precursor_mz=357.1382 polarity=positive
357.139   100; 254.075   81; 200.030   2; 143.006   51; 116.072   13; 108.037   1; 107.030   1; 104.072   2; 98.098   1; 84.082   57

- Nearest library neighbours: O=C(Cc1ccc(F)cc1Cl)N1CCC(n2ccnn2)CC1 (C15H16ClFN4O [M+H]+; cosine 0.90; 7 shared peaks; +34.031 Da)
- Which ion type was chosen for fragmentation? [M+H]+
- Suggest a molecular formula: C17H22ClFN2O3
- Compound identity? 2-({1-[2-(2-chloro-4-fluorophenyl)acetyl]piperidin-4-yl}(ethyl)amino)acetic acid
- Predicted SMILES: CCN(CC(=O)O)C1CCN(C(=O)Cc2ccc(F)cc2Cl)CC1
- Instrument: Bruker timsTOF Pro 2
- CE: stepped 20/40/60 eV
- CCS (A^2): 176.5
